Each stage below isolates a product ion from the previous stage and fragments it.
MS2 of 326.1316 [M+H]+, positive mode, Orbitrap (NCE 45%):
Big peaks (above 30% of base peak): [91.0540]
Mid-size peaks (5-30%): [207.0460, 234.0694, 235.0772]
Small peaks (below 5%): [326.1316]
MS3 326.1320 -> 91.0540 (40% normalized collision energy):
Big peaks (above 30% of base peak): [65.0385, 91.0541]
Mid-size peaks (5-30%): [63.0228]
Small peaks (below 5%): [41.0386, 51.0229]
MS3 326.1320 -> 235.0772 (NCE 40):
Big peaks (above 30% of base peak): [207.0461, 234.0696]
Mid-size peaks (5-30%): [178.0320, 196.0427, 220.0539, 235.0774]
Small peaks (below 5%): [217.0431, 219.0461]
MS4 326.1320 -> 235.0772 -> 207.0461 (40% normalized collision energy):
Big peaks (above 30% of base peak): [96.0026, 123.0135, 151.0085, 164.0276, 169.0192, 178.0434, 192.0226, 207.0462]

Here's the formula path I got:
C18H20N3OS+ -(C11H13N3OS)-> C7H7+
C18H20N3OS+ -(C7H7)-> C11H13N3OS+ -(C2H4)-> C9H9N3OS+
{"formula": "C18H19N3OS", "smiles": "Cn1c(NCc2ccccc2)nc2sc3c(c2c1=O)CCCC3"}
